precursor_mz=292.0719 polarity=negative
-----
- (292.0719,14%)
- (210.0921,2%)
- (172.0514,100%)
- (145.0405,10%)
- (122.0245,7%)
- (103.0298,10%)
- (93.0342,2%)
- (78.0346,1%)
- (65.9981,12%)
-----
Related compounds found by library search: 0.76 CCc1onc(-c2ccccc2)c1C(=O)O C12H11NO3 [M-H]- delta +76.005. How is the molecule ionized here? [M-H]-. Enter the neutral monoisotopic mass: 293.0800. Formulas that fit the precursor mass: C8H12F5N3O3 (-2.4 ppm), C16H11N3O3 (-3.0 ppm), C9H16F4NO3P (-4.2 ppm), C10H16ClN3O5 (+4.5 ppm), C10H16ClF4NO2 (-4.8 ppm); 19 CHNOPSFCl formulas within 5 ppm. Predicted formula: C16H11N3O3. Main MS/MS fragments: 103.0298 C6H3N2-. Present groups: amide, benzene ring, pyridine. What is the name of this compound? STAT5 Inhibitor. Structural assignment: O=C(NN=Cc1coc2ccccc2c1=O)c1cccnc1. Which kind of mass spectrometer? Orbitrap ID-X. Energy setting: merged NCE 20/30/60.
